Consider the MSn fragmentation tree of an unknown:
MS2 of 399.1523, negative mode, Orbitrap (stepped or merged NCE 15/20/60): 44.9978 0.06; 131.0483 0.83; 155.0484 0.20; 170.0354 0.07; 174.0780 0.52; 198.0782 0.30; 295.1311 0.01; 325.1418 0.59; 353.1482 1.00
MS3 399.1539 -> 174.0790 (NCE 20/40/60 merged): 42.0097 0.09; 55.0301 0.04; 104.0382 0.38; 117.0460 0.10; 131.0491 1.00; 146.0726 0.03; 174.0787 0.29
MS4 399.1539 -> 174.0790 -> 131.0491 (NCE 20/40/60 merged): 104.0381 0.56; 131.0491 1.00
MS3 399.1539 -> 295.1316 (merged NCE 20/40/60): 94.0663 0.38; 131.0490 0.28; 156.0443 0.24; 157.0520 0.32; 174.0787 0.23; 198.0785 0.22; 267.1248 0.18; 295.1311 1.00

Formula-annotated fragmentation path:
C17H19N8O4- -(C9H11N3O4)-> C8H8N5- -(CH3N2)-> C7H5N3-
By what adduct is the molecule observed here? [M+HCOO]-
What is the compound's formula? C16H18N8O2
2D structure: Cn1nnnc1-c1cccc(NC(=O)c2cn(CC3(C)COC3)nn2)c1
